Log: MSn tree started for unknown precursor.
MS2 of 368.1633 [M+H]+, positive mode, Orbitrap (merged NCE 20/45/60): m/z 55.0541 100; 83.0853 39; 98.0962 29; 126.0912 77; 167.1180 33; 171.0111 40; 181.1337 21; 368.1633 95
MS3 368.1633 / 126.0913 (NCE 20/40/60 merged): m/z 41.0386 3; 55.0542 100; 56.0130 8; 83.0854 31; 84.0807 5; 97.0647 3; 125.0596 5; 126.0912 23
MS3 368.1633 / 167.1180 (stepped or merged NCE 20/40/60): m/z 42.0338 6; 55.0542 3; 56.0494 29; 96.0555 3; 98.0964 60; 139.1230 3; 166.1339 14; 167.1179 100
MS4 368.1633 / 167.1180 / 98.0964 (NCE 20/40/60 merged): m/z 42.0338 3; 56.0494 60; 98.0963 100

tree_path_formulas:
C17H26N3O4S+, minus C10H14N2O3S gives C7H12NO+
C17H26N3O4S+, minus C8H11NO3S gives C9H15N2O+, minus C3H3NO gives C6H12N+
Formula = C17H25N3O4S
Smiles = COc1ccc(S(=O)(=O)N2CC(NC(=O)N3CCC(C)CC3)C2)cc1
